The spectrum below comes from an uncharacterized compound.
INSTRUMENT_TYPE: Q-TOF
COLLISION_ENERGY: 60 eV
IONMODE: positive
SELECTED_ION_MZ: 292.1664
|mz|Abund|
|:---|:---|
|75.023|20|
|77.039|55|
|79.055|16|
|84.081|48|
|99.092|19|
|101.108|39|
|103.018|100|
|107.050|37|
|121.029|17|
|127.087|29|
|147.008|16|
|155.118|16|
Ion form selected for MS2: [M+H]+. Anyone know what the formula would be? C15H21N3O3. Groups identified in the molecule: amide, secondary amine, benzene ring, piperazine. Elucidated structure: CC1CN(C(=O)CCOc2ccc(C(N)=O)cc2)CCN1.
